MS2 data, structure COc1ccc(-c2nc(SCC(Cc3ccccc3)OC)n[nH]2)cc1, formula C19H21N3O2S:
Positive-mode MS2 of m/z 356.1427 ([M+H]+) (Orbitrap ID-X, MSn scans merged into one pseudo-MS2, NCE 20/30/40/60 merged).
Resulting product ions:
59.9902, 0.08; 63.0229, 0.08 C5H3+; 65.0385, 0.31 C5H5+; 77.0385, 0.08 C6H5+; 87.0010, 0.08; 91.0416, 0.57; 91.0541, 0.71 C7H7+; 95.0491, 0.08 C6H7O+; 115.0541, 0.37 C9H7+; 117.0698, 0.88 C9H9+; 119.0365, 0.25; 133.0521, 0.11; 134.0599, 1.00; 149.0709, 0.37; 165.0355, 0.16 C7H7N3S+; 193.0304, 0.09 C8H7N3OS+; 208.0540, 0.94 C9H10N3OS+; 220.0540, 0.65 C10H10N3OS+; 324.1165, 0.82 C18H18N3OS+; 356.1426, 0.16 C19H22N3O2S+
